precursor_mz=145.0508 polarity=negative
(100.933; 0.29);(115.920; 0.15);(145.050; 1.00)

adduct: [M-H]-
candidate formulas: C6H10O4 (+1.1 ppm)
formula: C6H10O4
instrument: Orbitrap ID-X
collision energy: 20% (normalized)
